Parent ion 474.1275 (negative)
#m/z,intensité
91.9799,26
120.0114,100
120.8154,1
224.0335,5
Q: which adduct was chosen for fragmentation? [M+HCOO]-. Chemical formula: C19H25ClFN3O3S. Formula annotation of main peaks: 120.0114 C3H6NO2S-; 91.9799 CH2NO2S-. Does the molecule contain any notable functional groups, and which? sulfonamide; urea; benzene ring; piperidine; aryl fluoride; aryl chloride. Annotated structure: O=C(NCC1(c2ccc(F)cc2Cl)CC1)N1CCCC(N2CCCS2(=O)=O)C1. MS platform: Bruker timsTOF Pro 2. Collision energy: 60 eV. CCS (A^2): 200.8.
